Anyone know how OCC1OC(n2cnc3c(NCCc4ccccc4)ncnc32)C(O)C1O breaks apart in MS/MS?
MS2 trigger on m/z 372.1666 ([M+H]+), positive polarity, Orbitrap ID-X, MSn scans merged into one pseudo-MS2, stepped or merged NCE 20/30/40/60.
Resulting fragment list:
over 30% | 240.125 [C13H14N5+],105.070 [C8H9+]
5 to 30% | 136.062 [C5H6N5+],103.054 [C8H7+],95.049,79.054 [C6H7+],77.039 [C6H5+],51.023 [C4H3+]
up to 5% | 372.167 [C18H22N5O4+],149.070 [C6H7N5+],148.062 [C6H6N5+],120.043 [C5H4N4+]
